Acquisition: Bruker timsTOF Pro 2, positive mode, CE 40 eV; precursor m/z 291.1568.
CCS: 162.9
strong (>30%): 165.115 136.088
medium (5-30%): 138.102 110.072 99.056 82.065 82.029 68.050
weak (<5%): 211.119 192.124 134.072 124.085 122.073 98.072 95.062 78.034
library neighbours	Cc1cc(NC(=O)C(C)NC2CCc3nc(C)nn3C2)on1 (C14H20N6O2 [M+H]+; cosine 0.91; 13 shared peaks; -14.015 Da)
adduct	[M+H]+
formula	C13H18N6O2
smiles	N(CC(=O)Nc1cc(C)no1)C1CCc2nc(C)nn2C1
